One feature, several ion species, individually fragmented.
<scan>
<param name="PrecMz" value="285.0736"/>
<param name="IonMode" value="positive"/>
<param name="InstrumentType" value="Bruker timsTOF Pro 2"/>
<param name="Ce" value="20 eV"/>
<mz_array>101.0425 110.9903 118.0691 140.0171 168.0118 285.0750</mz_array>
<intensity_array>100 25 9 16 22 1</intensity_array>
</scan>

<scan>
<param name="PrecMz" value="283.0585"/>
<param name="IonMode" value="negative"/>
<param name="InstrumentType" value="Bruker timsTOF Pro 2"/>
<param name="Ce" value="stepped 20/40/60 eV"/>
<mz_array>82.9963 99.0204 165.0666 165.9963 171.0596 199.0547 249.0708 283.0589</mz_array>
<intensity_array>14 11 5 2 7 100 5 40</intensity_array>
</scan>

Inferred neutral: 284.0663 from 285.0736 as [M+H]+; 284.0658 from 283.0585 as [M-H]-
Question: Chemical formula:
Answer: C12H16N2O2S2
Question: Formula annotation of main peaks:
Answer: from the [M-H]- precursor, 249.0708 C12H13N2O2S-; 199.0547 C8H11N2O2S-; 171.0596 C7H11N2OS-; 99.0204 C3H3N2O2-; 82.9963 C4H3S-
Question: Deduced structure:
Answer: O=C(CNC(=O)c1cccs1)NCC1CCCS1
Question: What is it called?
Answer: N-[(thiolan-2-yl)methyl]-2-[(thiophen-2-yl)formamido]acetamide
